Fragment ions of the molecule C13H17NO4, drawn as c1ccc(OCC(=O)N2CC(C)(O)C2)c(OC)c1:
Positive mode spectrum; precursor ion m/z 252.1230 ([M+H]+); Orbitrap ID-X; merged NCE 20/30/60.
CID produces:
INTENSE: 72.044 [C3H6NO+], 88.075 [C4H10NO+], 100.075 [C5H10NO+], 122.036 [C7H6O2+], 252.123 [C13H18NO4+]. MODERATE: 42.034 [C2H4N+], 43.018 [C2H3O+], 43.042 [C2H5N+], 54.034 [C3H4N+], 70.065 [C4H8N+], 86.060 [C4H8NO+], 95.049 [C6H7O+], 109.029 [C6H5O2+], 114.055 [C5H8NO2+], 121.029 [C7H5O2+], 124.052 [C7H8O2+], 125.059 [C7H9O2+], 128.070 [C6H10NO2+], 129.078 [C6H11NO2+], 137.060 [C8H9O2+].
